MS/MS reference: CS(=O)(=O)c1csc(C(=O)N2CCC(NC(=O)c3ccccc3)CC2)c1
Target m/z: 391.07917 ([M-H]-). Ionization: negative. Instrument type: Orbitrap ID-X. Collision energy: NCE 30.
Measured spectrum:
intense: m/z 78.98539 160.97296 391.07919
moderate: m/z 41.99807 63.96198 120.04500 190.03261 266.98584 270.02515 287.08591 311.08527
faint: m/z 137.07190
